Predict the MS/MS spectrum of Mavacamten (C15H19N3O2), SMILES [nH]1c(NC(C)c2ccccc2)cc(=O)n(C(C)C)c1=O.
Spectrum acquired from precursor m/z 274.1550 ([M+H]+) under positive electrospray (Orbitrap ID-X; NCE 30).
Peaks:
[(274.1558 3%) | (232.1084 28%) | (170.0926 4%) | (128.0452 100%) | (105.0696 67%) | (85.0392 3%)]
